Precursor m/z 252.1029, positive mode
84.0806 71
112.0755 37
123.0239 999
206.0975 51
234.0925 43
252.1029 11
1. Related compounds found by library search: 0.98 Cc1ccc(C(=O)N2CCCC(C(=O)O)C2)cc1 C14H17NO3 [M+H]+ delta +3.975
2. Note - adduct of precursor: [M+H]+
3. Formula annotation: C13H14FNO3
4. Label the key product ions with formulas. 234.0925 C13H13FNO2+; 206.0975 C12H13FNO+; 123.0239 C7H4FO+; 112.0755 C6H10NO+; 84.0806 C5H10N+
5. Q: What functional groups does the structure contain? carboxylic acid; amide; benzene ring; piperidine; aryl fluoride
6. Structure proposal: O=C(O)C1CCCN(C(=O)c2ccc(F)cc2)C1
7. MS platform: Orbitrap ID-X
8. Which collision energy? 30% (normalized)
